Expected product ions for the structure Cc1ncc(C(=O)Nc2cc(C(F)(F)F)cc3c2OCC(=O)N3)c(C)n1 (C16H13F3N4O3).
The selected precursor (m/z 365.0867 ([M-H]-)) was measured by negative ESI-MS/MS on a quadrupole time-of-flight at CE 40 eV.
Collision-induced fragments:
(189.0282, 13) [C7H4F3N2O-] (201.0285, 21) [C8H4F3N2O-] (229.0232, 27) [C9H4F3N2O2-] (280.0702, 18) [C13H9F3N3O-] (303.0708, 39) (307.0798, 100) [C14H10F3N4O-] (308.0695, 42) (323.0762, 17) [C14H10F3N4O2-]
